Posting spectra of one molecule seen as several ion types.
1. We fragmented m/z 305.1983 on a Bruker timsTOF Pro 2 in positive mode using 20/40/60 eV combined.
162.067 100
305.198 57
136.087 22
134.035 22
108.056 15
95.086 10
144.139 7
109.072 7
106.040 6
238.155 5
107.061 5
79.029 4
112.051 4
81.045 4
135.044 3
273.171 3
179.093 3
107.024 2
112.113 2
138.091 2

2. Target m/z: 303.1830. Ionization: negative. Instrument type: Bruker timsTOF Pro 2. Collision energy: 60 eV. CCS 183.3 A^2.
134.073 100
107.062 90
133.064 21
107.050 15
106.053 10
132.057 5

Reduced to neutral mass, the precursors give 304.1910 from 305.1983 as [M+H]+, 304.1903 from 303.1830 as [M-H]-.
Q: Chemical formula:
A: C16H24N4O2
Q: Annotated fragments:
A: from the [M+H]+ precursor, 162.067 C8H8N3O+; 136.087 C7H10N3+; 134.035 C6H4N3O+; 108.056 C5H6N3+; 95.086 C7H11+
Q: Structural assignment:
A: COCCC1(CNC(=O)Nc2cnc(C3CC3)nc2)CCC1
